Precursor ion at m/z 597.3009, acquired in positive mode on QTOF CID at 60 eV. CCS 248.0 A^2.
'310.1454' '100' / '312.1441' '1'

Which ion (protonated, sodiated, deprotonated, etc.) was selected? [2M+Na]+. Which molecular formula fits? C14H25NO3S. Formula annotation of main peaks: 310.1454 C14H25NNaO3S+.
